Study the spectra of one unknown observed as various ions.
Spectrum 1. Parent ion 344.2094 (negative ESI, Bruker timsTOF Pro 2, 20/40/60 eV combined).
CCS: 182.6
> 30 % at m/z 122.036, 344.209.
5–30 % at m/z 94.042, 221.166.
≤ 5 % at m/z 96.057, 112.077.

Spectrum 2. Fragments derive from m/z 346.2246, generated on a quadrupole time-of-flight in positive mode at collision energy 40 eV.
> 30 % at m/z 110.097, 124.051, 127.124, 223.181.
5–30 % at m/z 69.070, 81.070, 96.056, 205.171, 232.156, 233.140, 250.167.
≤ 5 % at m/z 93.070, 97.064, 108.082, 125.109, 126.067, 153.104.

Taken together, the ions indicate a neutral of 345.2167 from 344.2094 as [M-H]-, 345.2173 from 346.2246 as [M+H]+.
Formula: C18H27N5O2
Fragments: from the [M+H]+ precursor, 250.167 C12H20N5O+; 223.181 C13H23N2O+; 127.124 C7H15N2+; 124.051 C5H6N3O+; 110.097 C7H12N+
Smiles: Cc1n[nH]c(CC(=O)N2CC3CCC(NC(=O)C4CCCC4)C3C2)n1
